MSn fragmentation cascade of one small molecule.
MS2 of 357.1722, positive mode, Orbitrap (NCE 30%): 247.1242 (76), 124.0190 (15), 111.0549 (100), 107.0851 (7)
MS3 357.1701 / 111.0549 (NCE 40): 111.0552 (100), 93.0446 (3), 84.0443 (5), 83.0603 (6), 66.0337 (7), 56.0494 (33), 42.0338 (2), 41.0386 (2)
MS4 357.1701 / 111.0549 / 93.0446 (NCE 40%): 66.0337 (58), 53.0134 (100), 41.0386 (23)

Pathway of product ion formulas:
C19H22FN4O2+, minus C14H15FN2O gives C5H7N2O+, minus H2O gives C5H5N2+
Fragmented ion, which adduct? [M+H]+. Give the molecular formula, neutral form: C19H21FN4O2. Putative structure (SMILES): Cc1cnc(OCC23CCCC2CN(C(=O)c2ccncc2F)C3)nc1.
